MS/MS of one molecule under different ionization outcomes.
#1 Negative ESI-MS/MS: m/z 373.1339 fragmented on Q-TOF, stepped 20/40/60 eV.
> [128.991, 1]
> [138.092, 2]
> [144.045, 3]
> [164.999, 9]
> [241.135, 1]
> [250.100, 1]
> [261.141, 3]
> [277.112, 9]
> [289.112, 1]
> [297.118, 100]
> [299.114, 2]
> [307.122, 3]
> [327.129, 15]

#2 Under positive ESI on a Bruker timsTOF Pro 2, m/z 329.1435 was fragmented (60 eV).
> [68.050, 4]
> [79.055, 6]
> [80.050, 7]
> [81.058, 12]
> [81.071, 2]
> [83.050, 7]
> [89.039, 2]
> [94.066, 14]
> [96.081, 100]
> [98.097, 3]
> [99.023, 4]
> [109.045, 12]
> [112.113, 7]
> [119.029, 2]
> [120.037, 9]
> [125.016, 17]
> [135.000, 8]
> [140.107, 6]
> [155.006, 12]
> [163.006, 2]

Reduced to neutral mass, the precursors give 328.1357 from 373.1339 as [M+HCOO]-; 328.1362 from 329.1435 as [M+H]+.
Question: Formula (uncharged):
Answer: C16H22ClFN2O2
Question: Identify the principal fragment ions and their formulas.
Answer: from the [M+HCOO]- precursor, 327.129 C16H21ClFN2O2-; 297.118 C15H19ClFN2O-; 277.112 C15H18ClN2O-
Question: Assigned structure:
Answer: CN1CCC(CC(=O)NC(CO)c2cccc(Cl)c2F)CC1
